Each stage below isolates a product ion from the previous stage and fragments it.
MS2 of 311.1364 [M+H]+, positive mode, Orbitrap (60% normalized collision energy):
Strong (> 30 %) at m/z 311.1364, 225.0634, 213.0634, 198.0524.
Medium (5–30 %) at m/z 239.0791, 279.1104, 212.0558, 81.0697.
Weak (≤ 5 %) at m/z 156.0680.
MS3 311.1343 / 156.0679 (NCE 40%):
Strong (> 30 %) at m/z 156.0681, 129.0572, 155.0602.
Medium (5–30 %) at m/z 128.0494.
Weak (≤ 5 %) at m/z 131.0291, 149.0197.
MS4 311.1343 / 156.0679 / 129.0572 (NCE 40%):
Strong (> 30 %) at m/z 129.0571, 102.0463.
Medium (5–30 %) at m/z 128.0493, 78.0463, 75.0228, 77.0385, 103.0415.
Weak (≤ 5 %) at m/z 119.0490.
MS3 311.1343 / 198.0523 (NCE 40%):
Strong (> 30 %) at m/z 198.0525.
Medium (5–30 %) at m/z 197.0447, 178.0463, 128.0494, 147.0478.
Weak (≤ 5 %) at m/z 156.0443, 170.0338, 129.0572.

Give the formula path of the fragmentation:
C16H18F3N2O+, minus C6H10F3O gives C10H8N2+, minus CHN gives C9H7N+
C16H18F3N2O+, minus C6H11NO gives C10H7F3N+
1. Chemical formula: C16H17F3N2O
2. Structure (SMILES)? OCC1CCCN(c2ccnc3cc(C(F)(F)F)ccc23)C1
